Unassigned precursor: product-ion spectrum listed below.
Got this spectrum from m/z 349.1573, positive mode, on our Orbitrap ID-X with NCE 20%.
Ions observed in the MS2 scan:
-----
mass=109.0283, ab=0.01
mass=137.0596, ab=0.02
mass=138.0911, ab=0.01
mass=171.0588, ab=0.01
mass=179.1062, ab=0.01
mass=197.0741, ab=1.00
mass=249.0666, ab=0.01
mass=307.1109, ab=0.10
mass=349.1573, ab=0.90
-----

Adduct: [M+H]+
Neutral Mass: 348.1508
Precursor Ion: C18H25N2O3S+
Fragments: 307.1109 C15H19N2O3S+, 197.0741 C9H13N2OS+
Neutral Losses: C3H6 (propene) to 307.1109
Formula: C18H24N2O3S
Rdbe: 8
Groups: thioether; benzene ring; pyrimidine
Smiles: CCc1c(C)[nH]c(SCCOc2ccc(OC(C)C)cc2)nc1=O
